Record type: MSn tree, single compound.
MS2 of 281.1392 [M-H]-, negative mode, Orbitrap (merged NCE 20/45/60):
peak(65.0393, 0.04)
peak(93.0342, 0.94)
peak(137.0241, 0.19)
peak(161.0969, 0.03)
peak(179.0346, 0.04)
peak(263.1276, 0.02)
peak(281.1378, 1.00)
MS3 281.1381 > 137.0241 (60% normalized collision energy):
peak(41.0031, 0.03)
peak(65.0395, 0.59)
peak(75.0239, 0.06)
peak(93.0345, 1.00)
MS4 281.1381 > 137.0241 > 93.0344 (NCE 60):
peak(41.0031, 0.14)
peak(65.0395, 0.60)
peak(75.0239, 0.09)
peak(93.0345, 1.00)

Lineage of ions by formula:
C15H21O5- -(C8H16O2)-> C7H5O3- -(CO2)-> C6H5O-
1. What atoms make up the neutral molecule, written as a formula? C15H22O5
2. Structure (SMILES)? C(C)(O)(CCCC(C)(C)O)c1ccc(C(=O)O)cc1O
3. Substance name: Hydroxysydonic acid
